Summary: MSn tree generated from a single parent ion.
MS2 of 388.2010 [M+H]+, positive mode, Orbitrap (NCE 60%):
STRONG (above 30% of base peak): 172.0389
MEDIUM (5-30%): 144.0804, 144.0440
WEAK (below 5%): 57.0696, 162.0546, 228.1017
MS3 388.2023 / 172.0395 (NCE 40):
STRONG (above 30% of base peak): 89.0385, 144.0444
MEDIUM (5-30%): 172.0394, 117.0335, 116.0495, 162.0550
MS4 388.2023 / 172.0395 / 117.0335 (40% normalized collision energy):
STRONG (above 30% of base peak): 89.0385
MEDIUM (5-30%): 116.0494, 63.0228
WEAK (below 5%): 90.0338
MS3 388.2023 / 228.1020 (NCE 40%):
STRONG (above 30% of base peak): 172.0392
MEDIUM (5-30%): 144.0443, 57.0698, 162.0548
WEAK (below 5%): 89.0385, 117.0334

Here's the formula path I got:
C24H26N3O2+, minus C14H20N2 gives C10H6NO2+, minus C2HNO gives C8H5O+
C24H26N3O2+, minus C10H12N2 gives C14H14NO2+
1. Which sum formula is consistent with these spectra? C24H25N3O2
2. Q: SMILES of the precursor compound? CC(C)Cn1cc(C(=O)NCCc2c[nH]c3ccccc23)c2ccccc2c1=O
